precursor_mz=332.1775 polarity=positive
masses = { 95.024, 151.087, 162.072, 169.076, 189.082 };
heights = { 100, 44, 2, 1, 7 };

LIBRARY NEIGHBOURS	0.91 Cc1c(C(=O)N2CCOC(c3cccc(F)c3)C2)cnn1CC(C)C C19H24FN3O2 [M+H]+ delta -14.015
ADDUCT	[M+H]+
FORMULA	C18H22FN3O2
FRAGMENTS	151.087 C8H11N2O+; 95.024 C4H3N2O+
SMILES	CC(C)Cn1cc(C(=O)N2CCOC(c3cccc(F)c3)C2)cn1
INSTRUMENT	Bruker timsTOF Pro 2
COLLISION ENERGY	40 eV
CCS	182.8
